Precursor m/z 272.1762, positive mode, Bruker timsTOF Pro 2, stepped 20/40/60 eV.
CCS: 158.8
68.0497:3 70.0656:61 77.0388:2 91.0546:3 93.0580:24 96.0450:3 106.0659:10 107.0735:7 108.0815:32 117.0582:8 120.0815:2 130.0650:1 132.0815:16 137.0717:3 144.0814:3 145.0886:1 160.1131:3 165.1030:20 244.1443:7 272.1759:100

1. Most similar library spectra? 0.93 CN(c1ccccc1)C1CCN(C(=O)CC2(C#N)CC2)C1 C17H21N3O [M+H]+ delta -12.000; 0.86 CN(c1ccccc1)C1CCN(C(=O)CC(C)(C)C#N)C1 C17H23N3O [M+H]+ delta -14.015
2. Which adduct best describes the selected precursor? [M+H]+
3. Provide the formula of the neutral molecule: C16H21N3O
4. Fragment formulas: 165.1030 C9H13N2O+; 132.0815 C9H10N+; 108.0815 C7H10N+; 93.0580 C6H7N+; 70.0656 C4H8N+
5. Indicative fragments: 70.0656 = pyrrolinium (proline/pyrrolidine immonium)
6. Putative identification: 5-{3-[methyl(phenyl)amino]pyrrolidin-1-yl}-5-oxopentanenitrile
7. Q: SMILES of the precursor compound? CN(c1ccccc1)C1CCN(C(=O)CCCC#N)C1
